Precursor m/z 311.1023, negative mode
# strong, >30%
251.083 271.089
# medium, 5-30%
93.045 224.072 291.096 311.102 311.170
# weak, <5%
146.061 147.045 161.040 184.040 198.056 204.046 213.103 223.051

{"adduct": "[M-H]-", "candidate_formulas": "C11H25N2O2PS2 (+0.2 ppm), C8H15F3N8S (+1.1 ppm), C10H21FN4O2S2 (+1.9 ppm), C15H15F3N2O2 (+3.2 ppm); 29 CHNOPSFCl formulas within 5 ppm", "formula": "C15H15F3N2O2", "fragments": "291.096 C15H13F2N2O2-; 271.089 C15H12FN2O2-; 251.083 C15H11N2O2-", "rdbe": "8", "smiles": "N#CCCCNC(=O)C1Cc2ccccc2OC1C(F)(F)F", "instrument": "Orbitrap ID-X", "collision_energy": "15% (normalized)"}
